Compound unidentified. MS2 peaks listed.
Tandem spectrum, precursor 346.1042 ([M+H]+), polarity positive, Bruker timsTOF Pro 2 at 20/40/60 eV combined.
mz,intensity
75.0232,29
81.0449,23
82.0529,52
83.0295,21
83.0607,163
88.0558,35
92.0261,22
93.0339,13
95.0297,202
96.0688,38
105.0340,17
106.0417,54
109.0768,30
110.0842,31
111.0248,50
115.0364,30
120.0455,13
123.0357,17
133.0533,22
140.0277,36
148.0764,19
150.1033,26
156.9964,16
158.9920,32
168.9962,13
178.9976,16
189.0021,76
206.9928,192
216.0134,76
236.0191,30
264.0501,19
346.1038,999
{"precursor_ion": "C14H18F2N3O3S+", "fragments": "206.9928 C7H5F2O3S+, 189.0021 C7H6FO3S+, 83.0607 C4H7N2+", "formula": "C14H17F2N3O3S", "groups": "sulfonamide; benzene ring; imidazole", "smiles": "C(CNS(=O)(=O)c1ccccc1OC(F)F)Cn1ccnc1C"}
